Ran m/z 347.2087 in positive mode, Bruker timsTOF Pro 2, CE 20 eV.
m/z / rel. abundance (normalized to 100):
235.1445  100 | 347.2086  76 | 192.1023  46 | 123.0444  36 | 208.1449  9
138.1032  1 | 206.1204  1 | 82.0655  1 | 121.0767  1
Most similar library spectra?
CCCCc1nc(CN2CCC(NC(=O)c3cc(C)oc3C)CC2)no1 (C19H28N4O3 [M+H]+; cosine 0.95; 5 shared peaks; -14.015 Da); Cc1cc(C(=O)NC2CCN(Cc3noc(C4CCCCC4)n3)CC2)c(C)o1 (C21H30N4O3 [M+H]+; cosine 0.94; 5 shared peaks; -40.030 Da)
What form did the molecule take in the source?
[M+H]+
Uncharged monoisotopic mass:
346.2005
Which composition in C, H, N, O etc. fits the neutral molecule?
C18H26N4O3
Determine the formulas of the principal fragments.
235.1445 C13H19N2O2+, 208.1449 C11H18N3O+, 192.1023 C11H14NO2+, 123.0444 C7H7O2+
Key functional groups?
amide; tertiary amine; piperidine; furan
Enter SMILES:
Cc1cc(C(=O)NC2CCN(Cc3noc(C(C)C)n3)CC2)c(C)o1
Compound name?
2,5-dimethyl-N-(1-{[5-(propan-2-yl)-1,2,4-oxadiazol-3-yl]methyl}piperidin-4-yl)furan-3-carboxamide
